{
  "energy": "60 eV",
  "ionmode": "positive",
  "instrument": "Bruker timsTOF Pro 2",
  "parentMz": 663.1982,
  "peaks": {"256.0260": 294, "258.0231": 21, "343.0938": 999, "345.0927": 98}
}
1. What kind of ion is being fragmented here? [2M+Na]+
2. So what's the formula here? C15H17ClN4O2
